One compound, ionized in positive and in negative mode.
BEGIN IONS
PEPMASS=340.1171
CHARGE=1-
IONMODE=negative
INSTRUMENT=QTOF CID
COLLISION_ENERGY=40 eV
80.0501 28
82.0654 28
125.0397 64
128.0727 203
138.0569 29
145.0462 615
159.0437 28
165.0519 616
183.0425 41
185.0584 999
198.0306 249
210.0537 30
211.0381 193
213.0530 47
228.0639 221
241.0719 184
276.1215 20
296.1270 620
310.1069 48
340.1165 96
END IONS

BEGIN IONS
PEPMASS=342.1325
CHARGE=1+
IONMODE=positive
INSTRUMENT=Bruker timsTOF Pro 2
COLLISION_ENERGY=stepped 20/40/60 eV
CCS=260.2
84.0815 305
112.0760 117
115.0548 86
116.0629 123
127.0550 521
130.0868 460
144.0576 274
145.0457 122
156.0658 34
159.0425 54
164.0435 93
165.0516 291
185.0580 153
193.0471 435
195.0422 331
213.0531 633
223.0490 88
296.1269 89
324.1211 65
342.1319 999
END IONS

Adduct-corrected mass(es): 341.1244 from 340.1171 as [M-H]-; 341.1252 from 342.1325 as [M+H]+.
{"formula": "C17H18F3NO3", "fragments": "from the [M+H]+ precursor, 213.0531 C11H8F3O+; 195.0422 C11H6F3+; 165.0516 C10H7F2+; 130.0868 C6H12NO2+; 84.0815 C5H10N+", "smiles": "OC(=O)C1(C)CCN(C(=O)C2CC2c2ccc(C(F)(F)F)cc2)C1"}
